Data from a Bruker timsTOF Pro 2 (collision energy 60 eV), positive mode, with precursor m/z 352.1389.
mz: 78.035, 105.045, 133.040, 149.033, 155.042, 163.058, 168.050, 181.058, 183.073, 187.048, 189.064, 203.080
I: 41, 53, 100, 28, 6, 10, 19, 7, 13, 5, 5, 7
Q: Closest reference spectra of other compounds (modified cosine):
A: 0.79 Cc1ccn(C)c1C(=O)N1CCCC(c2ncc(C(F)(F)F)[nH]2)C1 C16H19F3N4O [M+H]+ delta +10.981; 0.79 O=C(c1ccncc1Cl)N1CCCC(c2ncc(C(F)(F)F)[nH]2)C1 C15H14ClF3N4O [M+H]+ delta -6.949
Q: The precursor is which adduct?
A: [M+H]+
Q: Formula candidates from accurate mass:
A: C16H16F3N5O (+2.6 ppm), C18H22FNO3S (+3.4 ppm), C11H25ClF2N3O3P (+7.4 ppm), C8H24ClFN7O3P (-9.8 ppm); 64 CHNOPSFCl formulas within 10 ppm
Q: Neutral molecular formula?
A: C16H16F3N5O
Q: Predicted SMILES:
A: Cn1cc(C#N)cc1C(=O)N1CCCC(c2ncc(C(F)(F)F)[nH]2)C1
Q: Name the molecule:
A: 1-methyl-5-{3-[5-(trifluoromethyl)-1H-imidazol-2-yl]piperidine-1-carbonyl}-1H-pyrrole-3-carbonitrile
